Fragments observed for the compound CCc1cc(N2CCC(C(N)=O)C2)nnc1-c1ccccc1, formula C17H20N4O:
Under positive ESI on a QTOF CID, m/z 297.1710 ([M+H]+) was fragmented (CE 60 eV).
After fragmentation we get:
77.0391:528[C6H5+] 169.0773:507[C11H9N2+] 183.0908:774[C12H11N2+] 196.0876:921[C12H10N3+] 212.1188:828[C13H14N3+] 236.1186:851[C15H14N3+] 264.1135:999[C16H14N3O+]
CCS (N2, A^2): 174.6
